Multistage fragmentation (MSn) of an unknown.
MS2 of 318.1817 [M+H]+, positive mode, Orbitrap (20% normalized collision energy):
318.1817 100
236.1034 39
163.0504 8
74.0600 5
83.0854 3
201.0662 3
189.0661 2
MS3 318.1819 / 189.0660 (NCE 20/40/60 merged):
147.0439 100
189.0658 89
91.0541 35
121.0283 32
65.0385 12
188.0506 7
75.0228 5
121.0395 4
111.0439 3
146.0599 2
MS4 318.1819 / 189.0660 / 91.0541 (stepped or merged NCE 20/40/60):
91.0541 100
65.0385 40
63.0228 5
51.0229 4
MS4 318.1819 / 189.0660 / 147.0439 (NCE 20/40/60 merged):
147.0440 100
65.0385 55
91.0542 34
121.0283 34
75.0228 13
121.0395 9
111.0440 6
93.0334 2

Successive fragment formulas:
C17H24N3O3+, minus C7H15NO gives C10H9N2O2+, minus C3H2N2O2 gives C7H7+
C17H24N3O3+, minus C7H15NO gives C10H9N2O2+, minus CH2N2 gives C9H7O2+
{"formula": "C17H23N3O3", "smiles": "OC(CNC1CCCCC1)COc1ccc(-c2nnco2)cc1"}
